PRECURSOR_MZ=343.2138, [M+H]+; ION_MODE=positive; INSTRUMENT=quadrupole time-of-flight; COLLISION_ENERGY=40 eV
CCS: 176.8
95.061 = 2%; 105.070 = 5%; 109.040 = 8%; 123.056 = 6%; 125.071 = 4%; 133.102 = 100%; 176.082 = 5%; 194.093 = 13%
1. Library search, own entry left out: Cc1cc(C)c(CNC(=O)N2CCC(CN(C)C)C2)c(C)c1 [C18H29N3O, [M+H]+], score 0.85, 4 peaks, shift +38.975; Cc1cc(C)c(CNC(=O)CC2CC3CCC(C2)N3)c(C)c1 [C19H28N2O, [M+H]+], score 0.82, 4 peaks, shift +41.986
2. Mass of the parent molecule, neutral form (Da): 342.2056
3. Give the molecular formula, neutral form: C19H26N4O2
4. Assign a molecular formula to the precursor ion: C19H27N4O2+
5. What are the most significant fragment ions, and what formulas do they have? 194.093 C9H12N3O2+; 133.102 C10H13+; 109.040 C5H5N2O+
6. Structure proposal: Cc1cc(C)c(CNC(=O)N2CCOC(c3ccnn3C)C2)c(C)c1
7. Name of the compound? 2-(1-methyl-1H-pyrazol-5-yl)-N-[(2,4,6-trimethylphenyl)methyl]morpholine-4-carboxamide
